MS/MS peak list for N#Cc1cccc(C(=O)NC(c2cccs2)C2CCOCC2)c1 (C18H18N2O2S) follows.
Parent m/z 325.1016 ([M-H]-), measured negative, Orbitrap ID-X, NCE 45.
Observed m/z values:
moz 102.0345, rel 100.0, id C7H4N-
moz 240.0365, rel 56.2, id C13H8N2OS-
moz 82.9956, rel 35.9, id C4H3S-
moz 41.9980, rel 25.1, id CNO-
moz 241.0986, rel 15.2, id C14H13N2O2-
moz 110.0607, rel 10.3, id C6H8NO-
moz 211.0877, rel 9.8, id C13H11N2O-
moz 145.0404, rel 6.2, id C8H5N2O-
moz 179.0532, rel 5.9, id C10H11OS-
moz 325.1030, rel 4.9
moz 156.0328, rel 3.7, id C9H4N2O-
